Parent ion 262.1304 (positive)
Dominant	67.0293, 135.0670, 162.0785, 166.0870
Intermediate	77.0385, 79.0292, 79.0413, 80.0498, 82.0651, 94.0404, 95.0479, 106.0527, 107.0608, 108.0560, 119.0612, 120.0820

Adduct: [M+H]+
Formula: C12H15N5O2
Fragments: 162.0785 C7H8N5+, 135.0670 C6H7N4+, 95.0479 C6H7O+, 82.0651 C5H8N+, 80.0498 C5H6N+, 77.0385 C6H5+
Groups: carboxylic acid, piperidine
Smiles: Cc1nc2ccc(N3CCCC(C(=O)O)C3)nn2n1
Instrument: Bruker timsTOF Pro 2
Collision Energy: 60 eV
Ccs: 158.3
